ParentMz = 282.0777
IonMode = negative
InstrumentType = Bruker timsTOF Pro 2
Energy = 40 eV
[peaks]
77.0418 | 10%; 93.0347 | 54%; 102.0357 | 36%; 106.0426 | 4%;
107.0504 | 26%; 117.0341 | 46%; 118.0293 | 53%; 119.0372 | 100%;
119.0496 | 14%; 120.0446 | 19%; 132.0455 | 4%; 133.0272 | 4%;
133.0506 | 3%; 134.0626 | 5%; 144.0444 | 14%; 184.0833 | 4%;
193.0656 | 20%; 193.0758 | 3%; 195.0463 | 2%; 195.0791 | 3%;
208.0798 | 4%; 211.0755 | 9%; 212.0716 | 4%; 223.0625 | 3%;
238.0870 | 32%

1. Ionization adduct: [M-H]-
2. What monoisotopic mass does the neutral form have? 283.0845
3. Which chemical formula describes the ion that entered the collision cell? C16H12NO4-
4. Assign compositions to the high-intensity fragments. 238.0870 C15H12NO2-; 193.0656 C14H9O-; 120.0446 C7H6NO-; 118.0293 C7H4NO-; 117.0341 C8H5O-; 107.0504 C7H7O-; 102.0357 C7H4N-; 93.0347 C6H5O-
5. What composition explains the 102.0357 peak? C7H4N-
6. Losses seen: CO2 (carbon dioxide) to 238.0870
7. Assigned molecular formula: C16H13NO4
8. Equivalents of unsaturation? 11
9. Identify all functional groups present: carboxylic acid; amide; benzene ring
10. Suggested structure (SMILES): O=C(O)c1cccc(C(=O)NC2COc3ccccc32)c1
